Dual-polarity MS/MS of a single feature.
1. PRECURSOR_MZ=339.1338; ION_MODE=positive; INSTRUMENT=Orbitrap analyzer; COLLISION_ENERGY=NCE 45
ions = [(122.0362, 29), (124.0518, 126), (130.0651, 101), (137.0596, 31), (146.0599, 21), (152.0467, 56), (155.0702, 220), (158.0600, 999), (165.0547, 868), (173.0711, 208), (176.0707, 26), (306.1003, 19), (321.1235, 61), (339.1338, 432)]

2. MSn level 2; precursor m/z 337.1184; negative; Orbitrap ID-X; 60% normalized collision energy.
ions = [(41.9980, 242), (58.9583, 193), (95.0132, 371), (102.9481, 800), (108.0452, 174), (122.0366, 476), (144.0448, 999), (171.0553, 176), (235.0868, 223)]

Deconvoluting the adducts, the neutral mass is 338.1265 from 339.1338 as [M+H]+, 338.1257 from 337.1184 as [M-H]-.
1. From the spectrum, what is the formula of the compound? C19H18N2O4
2. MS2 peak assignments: from the [M-H]- precursor, 171.0553 C10H7N2O-, 144.0448 C9H6NO-, 122.0366 C7H6O2-, 41.9980 CNO-
3. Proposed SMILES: COc1cc(OC)cc(C(=O)NCc2ccc(-c3ccoc3)nc2)c1
